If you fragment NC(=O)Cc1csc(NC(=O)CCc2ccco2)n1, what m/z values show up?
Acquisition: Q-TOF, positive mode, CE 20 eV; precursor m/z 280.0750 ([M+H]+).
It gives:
81.0337(3)
113.0170(14)
141.0123(22)
158.0389(100)
160.0344(5)
193.0436(3)
235.0542(39)
263.0492(14)
280.0754(37)
